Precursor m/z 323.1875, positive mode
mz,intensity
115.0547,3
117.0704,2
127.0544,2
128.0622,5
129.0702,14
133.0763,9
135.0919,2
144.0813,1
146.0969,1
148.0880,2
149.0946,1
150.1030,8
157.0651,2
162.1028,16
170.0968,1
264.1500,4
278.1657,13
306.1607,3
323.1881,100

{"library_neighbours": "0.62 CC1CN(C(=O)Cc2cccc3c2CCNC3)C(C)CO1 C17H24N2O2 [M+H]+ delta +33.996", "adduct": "[M+H]+", "formula": "C19H22N4O", "groups": "amide; benzene ring; pyrimidine", "smiles": "Cc1cc(N2CCc3c(CC(N)=O)cccc3C2)nc(C2CC2)n1", "instrument": "Bruker timsTOF Pro 2", "collision_energy": "stepped 20/40/60 eV", "ccs": "183.2"}
